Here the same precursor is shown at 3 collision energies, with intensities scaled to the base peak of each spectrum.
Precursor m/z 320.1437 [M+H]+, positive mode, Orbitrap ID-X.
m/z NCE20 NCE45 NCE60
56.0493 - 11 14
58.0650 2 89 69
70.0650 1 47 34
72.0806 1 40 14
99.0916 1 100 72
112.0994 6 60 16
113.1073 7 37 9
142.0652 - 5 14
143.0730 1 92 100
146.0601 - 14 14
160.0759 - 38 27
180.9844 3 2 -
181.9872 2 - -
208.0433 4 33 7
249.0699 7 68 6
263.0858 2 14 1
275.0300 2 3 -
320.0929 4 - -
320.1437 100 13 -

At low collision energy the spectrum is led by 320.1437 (C16H22N3O2S+); at high energy, 143.0730 (C10H9N+) takes over.
Question: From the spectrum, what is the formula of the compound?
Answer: C16H21N3O2S
Question: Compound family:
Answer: Organoheterocyclic compounds / Isoquinolines and derivatives
Question: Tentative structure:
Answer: c12cccc(S(=O)(=O)N3CCCNCC3C)c1c(C)cnc2
